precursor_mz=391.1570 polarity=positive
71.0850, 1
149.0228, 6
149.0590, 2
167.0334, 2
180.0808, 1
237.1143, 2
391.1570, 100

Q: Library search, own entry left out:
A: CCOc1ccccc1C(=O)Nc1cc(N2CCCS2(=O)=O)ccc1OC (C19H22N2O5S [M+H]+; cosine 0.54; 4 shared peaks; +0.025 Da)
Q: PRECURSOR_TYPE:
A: [M+H]+
Q: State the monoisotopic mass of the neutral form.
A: 390.1503
Q: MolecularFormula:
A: C19H20F2N4O3
Q: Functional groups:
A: amide; benzene ring; pyrrolidine; pyrimidine; aryl fluoride
Q: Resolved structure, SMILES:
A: Cc1nc(N2CC3CN(C(=O)COc4ccccc4F)CC3C2)[nH]c(=O)c1F
Q: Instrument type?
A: Orbitrap ID-X
Q: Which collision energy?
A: 20% (normalized)
